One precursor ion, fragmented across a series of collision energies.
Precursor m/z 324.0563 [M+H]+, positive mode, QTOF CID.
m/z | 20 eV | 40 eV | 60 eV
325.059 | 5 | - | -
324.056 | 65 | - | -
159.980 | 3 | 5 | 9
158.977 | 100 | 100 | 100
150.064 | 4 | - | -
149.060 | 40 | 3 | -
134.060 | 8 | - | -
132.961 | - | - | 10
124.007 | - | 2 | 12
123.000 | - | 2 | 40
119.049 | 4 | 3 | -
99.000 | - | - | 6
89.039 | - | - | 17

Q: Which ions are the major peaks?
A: 158.977 C7H5Cl2+, 149.060 C9H9O2+, 123.000 C7H4Cl+, 89.039 C7H5+
Q: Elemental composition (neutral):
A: C16H15Cl2NO2
Q: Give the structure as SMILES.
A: C(OC)c1cccc(C(=O)NCc2ccc(Cl)cc2Cl)c1
